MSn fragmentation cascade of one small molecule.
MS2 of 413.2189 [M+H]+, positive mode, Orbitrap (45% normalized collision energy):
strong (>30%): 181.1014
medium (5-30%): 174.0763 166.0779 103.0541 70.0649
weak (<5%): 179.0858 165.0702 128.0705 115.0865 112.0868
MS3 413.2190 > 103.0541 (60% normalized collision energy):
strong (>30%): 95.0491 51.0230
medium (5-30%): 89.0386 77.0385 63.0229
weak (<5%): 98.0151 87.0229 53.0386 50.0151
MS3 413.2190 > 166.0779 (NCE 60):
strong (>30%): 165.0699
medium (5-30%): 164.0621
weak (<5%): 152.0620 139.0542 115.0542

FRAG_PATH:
C22H29N4O4+ -(C14H22N4O4)-> C8H7+
C22H29N4O4+ -(C9H19N4O4)-> C13H10+
Question: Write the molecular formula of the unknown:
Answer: C22H28N4O4
Question: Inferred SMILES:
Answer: NC(N)=NCCCC(NC(=O)COCC(c1ccccc1)c1ccccc1)C(=O)O
